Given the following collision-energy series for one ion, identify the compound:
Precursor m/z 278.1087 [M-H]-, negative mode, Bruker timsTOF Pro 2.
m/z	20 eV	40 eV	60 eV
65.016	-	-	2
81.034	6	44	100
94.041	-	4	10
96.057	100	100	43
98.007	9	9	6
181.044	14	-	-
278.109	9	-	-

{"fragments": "181.044 C8H9N2OS-; 96.057 C4H6N3-; 94.041 C4H4N3-", "formula": "C12H17N5OS", "smiles": "CCC(NC(=O)Nc1ccnn1C)c1nc(C)cs1", "name": "1-[1-(4-methyl-1,3-thiazol-2-yl)propyl]-3-(1-methyl-1H-pyrazol-5-yl)urea"}
